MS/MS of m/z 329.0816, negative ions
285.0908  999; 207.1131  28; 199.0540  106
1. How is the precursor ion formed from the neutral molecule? [M-H]-
2. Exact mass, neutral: 330.0886
3. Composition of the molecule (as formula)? C13H18N2O6S
4. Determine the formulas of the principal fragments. 285.0908 C12H17N2O4S-, 199.0540 C8H11N2O2S-
5. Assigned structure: S(C)(=O)(=O)Nc1ccccc1CNC(=O)C(C)(OC)C(=O)O
6. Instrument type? Orbitrap ID-X
7. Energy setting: 20% (normalized)
